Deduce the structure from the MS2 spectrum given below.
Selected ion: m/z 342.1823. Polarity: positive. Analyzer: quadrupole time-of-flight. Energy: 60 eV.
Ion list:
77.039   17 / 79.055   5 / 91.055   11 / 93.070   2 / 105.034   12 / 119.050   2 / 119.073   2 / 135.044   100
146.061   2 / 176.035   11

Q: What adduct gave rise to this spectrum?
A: [M+H]+
Q: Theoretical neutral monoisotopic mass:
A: 341.1739
Q: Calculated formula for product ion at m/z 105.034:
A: C7H5O+
Q: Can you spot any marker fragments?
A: 135.044 = methylenedioxybenzyl or methoxybenzoyl, 91.055 = benzyl/tropylium, 77.039 = phenyl
Q: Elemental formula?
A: C19H23N3O3
Q: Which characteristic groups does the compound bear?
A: tertiary amine, urea, benzene ring
Q: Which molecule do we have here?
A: 3-[(1,3-dioxaindan-5-yl)methyl]-1-({4-[(dimethylamino)methyl]phenyl}methyl)urea
Q: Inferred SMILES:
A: CN(C)Cc1ccc(CNC(=O)NCc2ccc3c(c2)OCO3)cc1
